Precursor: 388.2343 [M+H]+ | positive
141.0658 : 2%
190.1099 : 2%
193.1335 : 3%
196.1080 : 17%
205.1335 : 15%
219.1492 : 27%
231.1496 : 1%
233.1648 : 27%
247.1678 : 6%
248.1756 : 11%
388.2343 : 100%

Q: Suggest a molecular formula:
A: C20H29N5O3
Q: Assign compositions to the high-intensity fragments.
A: 248.1756 C14H22N3O+, 233.1648 C14H21N2O+, 219.1492 C13H19N2O+, 205.1335 C12H17N2O+, 196.1080 C9H14N3O2+
Q: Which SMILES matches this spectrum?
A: COc1ccccc1N1CCN(CCCNc2cc(=O)n(C)c(=O)n2C)CC1
Q: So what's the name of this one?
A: urapidil
Q: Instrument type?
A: Orbitrap ID-X
Q: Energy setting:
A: NCE 20%
